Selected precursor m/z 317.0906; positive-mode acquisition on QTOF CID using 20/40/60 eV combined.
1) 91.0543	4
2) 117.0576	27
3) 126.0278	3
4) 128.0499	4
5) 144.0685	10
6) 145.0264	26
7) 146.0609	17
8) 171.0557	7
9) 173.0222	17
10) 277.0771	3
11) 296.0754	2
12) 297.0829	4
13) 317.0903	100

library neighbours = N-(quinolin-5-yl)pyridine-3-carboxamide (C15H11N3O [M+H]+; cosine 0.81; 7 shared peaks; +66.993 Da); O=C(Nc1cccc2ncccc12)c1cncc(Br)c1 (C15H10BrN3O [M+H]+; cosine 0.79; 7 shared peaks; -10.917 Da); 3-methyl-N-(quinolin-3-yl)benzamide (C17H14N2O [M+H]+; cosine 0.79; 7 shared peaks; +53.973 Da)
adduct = [M+H]+
candidate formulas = C11H19ClF2N2O2S (+3.0 ppm), C17H11F3N2O (+3.1 ppm), C11H22ClFN2OS2 (-4.1 ppm), C14H20O4S2 (+9.6 ppm); 66 CHNOPSFCl formulas within 10 ppm
formula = C17H11F3N2O
precursor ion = C17H12F3N2O+
fragments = 297.0829 C17H11F2N2O+, 277.0771 C17H10FN2O+, 173.0222 C8H4F3O+, 171.0557 C10H7N2O+, 145.0264 C7H4F3+, 144.0685 C9H8N2+, 128.0499 C9H6N+
smiles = O=C(Nc1cnc2ccccc2c1)c1cccc(C(F)(F)F)c1
